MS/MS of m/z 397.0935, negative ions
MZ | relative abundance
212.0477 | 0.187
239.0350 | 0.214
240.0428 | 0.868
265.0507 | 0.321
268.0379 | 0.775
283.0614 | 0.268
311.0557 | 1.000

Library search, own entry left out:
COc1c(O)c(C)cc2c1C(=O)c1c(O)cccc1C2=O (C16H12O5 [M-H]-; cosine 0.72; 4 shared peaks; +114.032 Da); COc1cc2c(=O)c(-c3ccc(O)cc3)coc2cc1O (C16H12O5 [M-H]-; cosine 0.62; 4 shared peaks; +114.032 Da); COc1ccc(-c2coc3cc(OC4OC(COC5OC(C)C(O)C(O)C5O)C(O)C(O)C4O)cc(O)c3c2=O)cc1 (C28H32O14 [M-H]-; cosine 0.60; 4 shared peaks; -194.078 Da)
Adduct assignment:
[M-H]-
Formula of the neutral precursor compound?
C21H18O8
What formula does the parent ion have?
C21H17O8-
Is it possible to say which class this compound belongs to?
Benzenoids / Naphthacenes
Classify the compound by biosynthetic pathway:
Polyketides / Polycyclic aromatic polyketides / Anthracyclines
Common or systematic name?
Daunomycinone
Annotation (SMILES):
COc1cccc2c1C(=O)c1c(O)c3c(c(O)c1C2=O)CC(O)(C(C)=O)CC3O
Source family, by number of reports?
Streptomycetaceae
Instrument:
Orbitrap ID-X, MSn scans merged into one pseudo-MS2
CE:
NCE 20/30/40/60 merged
